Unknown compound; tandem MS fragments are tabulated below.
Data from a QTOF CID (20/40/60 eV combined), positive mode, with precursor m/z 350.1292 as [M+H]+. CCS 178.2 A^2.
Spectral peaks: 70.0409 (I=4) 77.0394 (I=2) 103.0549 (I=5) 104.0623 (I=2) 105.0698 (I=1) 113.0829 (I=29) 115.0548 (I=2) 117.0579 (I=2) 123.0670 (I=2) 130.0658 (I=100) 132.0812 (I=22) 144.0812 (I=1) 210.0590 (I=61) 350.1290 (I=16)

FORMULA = C15H19N5O3S
GROUPS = amide; sulfonamide; benzene ring
SMILES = CN(Cc1nnc[nH]1)C(=O)C1Cc2ccccc2CN1S(C)(=O)=O
NAME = 2-methanesulfonyl-N-methyl-N-[(4H-1,2,4-triazol-3-yl)methyl]-1,2,3,4-tetrahydroisoquinoline-3-carboxamide
